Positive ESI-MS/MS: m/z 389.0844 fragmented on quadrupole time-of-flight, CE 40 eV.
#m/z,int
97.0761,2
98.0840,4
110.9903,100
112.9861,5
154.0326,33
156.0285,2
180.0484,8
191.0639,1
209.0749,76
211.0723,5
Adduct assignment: [M+H]+
Neutral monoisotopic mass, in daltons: 388.0761
Candidate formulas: C15H18ClFN4O3S (-0.2 ppm), C14H15F6N2O2P (-1.1 ppm), C18H17ClN4O2S (+2.7 ppm); 200 CHNOPSFCl formulas within 10 ppm
Neutral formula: C18H17ClN4O2S
Structural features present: amide, tertiary amine, benzene ring, piperazine, thiophene, aryl chloride
Structure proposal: O=C(c1cccs1)N1CCN(Cc2nnc(-c3ccccc3Cl)o2)CC1
